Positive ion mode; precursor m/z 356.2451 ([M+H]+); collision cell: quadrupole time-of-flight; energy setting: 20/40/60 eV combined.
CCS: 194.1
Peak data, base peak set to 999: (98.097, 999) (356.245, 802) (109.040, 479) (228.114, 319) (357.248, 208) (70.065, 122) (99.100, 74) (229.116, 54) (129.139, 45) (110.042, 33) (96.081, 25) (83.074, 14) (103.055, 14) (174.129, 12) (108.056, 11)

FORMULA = C20H29N5O
SMILES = CN1CCC(N(C)CC(NC(=O)c2cnn(C)c2)c2ccccc2)CC1
